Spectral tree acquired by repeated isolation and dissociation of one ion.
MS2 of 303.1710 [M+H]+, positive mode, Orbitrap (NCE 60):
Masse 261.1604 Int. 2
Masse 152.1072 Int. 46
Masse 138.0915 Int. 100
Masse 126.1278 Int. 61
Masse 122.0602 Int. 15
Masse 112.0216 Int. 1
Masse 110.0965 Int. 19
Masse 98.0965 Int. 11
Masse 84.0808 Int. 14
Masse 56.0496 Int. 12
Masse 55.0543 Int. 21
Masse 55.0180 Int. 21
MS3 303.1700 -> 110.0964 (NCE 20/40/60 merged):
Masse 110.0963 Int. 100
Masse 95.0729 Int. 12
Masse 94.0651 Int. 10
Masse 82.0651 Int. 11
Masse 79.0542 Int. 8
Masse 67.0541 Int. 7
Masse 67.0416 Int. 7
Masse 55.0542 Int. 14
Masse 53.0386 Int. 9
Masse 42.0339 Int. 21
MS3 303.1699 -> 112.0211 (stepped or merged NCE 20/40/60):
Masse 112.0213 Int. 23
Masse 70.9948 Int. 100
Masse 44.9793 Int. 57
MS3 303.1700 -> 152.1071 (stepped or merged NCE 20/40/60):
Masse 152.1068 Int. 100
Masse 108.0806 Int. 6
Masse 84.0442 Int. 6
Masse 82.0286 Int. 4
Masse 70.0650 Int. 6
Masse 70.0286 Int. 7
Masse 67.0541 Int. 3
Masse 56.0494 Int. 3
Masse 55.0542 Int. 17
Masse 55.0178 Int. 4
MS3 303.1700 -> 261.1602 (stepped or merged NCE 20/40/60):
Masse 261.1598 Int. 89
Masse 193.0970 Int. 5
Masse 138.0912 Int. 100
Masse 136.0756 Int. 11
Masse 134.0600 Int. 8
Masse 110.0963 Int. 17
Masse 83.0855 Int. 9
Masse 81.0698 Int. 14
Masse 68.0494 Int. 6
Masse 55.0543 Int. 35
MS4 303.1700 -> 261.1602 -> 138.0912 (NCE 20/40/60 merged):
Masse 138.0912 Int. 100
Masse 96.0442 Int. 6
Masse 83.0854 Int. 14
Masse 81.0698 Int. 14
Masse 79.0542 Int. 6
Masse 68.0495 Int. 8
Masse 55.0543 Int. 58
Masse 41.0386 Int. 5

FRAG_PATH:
C17H23N2O3+ -(C10H11NO3)-> C7H12N+
C17H23N2O3+ -(C8H9NO2)-> C9H14NO+
C17H23N2O3+ -(C2H2O)-> C15H21N2O2+ -(C7H9NO)-> C8H12NO+
{"formula": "C17H22N2O3", "smiles": "C1(=O)C(N2CCC(C)CC2)CC(=O)N1c1ccc(OC)cc1"}
